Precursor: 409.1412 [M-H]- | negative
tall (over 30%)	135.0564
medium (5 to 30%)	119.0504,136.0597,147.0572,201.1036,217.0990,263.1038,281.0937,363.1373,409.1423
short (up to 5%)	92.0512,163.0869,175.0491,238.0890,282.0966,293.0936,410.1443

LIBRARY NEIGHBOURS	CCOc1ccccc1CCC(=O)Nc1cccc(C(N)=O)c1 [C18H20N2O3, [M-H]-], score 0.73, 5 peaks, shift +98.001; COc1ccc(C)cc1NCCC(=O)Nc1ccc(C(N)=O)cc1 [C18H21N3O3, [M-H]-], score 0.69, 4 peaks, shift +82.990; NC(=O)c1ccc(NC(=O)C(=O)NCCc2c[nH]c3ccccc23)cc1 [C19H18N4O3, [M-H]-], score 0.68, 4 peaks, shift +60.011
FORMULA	C22H22N2O6
FRAGMENTS	363.1373 C21H19N2O4-, 281.0937 C16H13N2O3-, 263.1038 C13H15N2O4-, 217.0990 C12H13N2O2-, 201.1036 C12H13N2O-, 147.0572 C8H7N2O-, 135.0564 C7H7N2O-, 119.0504 C8H7O-
SMILES	O=C(Nc1cccc(C(=O)N2CCC(O)(C(=O)O)CC2)c1)C1Cc2ccccc2O1
INSTRUMENT	Bruker timsTOF Pro 2
COLLISION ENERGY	40 eV
CCS	194.2
